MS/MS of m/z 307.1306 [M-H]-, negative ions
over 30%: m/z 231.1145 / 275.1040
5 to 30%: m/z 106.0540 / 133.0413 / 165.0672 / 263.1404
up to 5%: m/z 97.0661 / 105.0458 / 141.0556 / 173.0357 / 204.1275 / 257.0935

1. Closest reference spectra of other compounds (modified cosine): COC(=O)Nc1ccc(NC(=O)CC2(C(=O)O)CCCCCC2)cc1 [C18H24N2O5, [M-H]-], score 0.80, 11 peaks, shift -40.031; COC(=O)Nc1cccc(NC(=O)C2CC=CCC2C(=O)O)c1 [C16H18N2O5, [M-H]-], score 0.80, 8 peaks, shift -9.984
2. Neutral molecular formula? C15H20N2O5
3. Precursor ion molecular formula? C15H19N2O5-
4. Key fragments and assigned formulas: 275.1040 C14H15N2O4-; 263.1404 C14H19N2O3-; 231.1145 C13H15N2O2-; 133.0413 C7H5N2O-; 106.0540 C6H6N2-
5. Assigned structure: COC(=O)Nc1ccc(NC(=O)CC(C)(C)CC(=O)O)cc1
6. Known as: 4-({4-[(methoxycarbonyl)amino]phenyl}carbamoyl)-3,3-dimethylbutanoic acid
7. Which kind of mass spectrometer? Bruker timsTOF Pro 2
8. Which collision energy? stepped 20/40/60 eV
9. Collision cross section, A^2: 179.5
